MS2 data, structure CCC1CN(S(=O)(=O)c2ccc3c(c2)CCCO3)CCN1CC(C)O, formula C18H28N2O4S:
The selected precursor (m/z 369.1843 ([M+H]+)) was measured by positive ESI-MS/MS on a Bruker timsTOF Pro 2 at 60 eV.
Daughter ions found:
(70.066,0.05), (72.081,0.09), (77.039,0.05), (79.055,0.07), (83.061,0.07), (84.069,0.16), (84.081,0.18), (96.081,0.04), (103.055,0.05), (105.034,0.05), (105.070,0.15), (112.100,0.04), (112.112,0.05), (125.108,0.18), (127.124,1.00), (128.107,0.07), (133.065,0.14), (143.119,0.14), (149.060,0.08)
Ion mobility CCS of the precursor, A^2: 189.7
